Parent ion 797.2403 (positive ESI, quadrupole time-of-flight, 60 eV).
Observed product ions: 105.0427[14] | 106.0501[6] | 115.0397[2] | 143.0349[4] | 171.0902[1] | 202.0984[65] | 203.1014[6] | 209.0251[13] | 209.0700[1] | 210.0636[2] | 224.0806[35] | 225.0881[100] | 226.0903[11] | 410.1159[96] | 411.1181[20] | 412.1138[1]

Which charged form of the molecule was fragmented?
[2M+Na]+
If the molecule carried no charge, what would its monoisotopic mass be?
387.1253
Elemental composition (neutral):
C19H21N3O4S
Give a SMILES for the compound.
COc1ccc(S(=O)(=O)Nc2c(C)n(C)n(-c3ccccc3)c2=O)cc1C
